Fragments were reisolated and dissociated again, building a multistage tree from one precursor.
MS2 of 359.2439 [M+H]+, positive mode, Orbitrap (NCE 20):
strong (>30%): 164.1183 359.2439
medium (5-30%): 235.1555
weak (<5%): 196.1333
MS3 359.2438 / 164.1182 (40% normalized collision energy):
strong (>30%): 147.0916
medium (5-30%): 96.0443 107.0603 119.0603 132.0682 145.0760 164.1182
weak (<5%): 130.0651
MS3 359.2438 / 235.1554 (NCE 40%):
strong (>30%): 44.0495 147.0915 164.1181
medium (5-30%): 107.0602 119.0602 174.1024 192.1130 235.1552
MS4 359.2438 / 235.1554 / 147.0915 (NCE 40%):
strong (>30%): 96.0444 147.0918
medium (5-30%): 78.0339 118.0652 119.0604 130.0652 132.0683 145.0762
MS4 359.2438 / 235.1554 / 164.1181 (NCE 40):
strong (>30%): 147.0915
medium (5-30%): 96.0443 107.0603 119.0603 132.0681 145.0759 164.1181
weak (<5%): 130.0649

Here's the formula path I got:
C20H31N4O2+, minus C11H17NO2 gives C9H14N3+
C20H31N4O2+, minus C8H12O gives C12H19N4O+, minus C3H8N2O gives C9H11N2+
C20H31N4O2+, minus C8H12O gives C12H19N4O+, minus C3H5NO gives C9H14N3+
FORMULA	C20H30N4O2
SMILES	C1(CC(=O)NC(C)C(=O)NC2CCN(c3ccccn3)C2)CCCCC1
